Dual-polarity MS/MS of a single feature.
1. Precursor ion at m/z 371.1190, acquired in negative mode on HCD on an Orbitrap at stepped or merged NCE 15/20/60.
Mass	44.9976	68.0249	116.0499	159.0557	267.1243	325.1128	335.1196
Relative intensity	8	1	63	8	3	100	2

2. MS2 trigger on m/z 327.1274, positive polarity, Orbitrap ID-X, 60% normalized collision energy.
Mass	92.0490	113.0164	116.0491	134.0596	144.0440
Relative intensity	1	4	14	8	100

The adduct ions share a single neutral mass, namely 326.1208 from 371.1190 as [M+HCOO]-, 326.1201 from 327.1274 as [M+H]+.
FORMULA	C17H18N4OS
FRAGMENTS	from the [M+HCOO]- precursor, 325.1128 C17H17N4OS-; 116.0499 C8H6N-
SMILES	O=C(NC1CCN(c2nccs2)CC1)c1ccc2cc[nH]c2c1
